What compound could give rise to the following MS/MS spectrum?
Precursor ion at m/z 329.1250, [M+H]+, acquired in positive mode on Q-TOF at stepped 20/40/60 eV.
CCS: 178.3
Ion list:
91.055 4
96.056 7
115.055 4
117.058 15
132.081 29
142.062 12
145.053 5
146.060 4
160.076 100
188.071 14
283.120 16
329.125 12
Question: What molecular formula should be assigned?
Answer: C16H16N4O4
Question: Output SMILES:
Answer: CN1C(=O)CC(C(=O)Nc2ccn(CC(=O)O)n2)c2ccccc21
Question: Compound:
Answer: 2-[3-(1-methyl-2-oxo-1,2,3,4-tetrahydroquinoline-4-amido)-1H-pyrazol-1-yl]acetic acid
